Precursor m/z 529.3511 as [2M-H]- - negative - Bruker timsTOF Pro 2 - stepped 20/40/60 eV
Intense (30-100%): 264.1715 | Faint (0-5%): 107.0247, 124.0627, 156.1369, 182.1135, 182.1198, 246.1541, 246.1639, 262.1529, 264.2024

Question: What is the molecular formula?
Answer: C14H23N3O2
Question: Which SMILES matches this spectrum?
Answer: CC(CO)(NC(=O)Cc1ccn[nH]1)C1CCCCC1
